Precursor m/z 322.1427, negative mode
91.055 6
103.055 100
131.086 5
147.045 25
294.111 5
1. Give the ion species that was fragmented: [M-H]-
2. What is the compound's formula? C20H21NO3
3. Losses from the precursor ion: C2H4 (ethylene) to 294.111
4. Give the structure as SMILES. O=C(O)c1ccccc1CCNC(=O)C1(c2ccccc2)CCC1
5. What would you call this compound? 2-{2-[(1-phenylcyclobutyl)formamido]ethyl}benzoic acid
6. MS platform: Bruker timsTOF Pro 2
7. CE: 40 eV
8. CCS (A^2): 187.8
